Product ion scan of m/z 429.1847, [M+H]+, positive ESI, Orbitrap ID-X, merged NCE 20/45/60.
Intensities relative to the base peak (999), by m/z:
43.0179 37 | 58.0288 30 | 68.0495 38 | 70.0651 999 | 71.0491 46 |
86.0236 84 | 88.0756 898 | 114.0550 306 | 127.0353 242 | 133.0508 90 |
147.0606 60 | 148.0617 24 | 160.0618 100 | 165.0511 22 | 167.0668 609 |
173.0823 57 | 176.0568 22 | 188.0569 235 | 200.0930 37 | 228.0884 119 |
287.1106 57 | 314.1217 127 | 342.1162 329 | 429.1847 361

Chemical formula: C21H22F2N6O2. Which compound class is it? Phenylpyrrolidines. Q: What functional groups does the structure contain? alcohol, urea, benzene ring, pyrrolidine, pyrazole, pyrimidine, aryl fluoride. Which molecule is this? Larotrectinib. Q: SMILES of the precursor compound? O=C(Nc1cnn2ccc(N3CCCC3c3cc(F)ccc3F)nc12)N1CCC(O)C1.
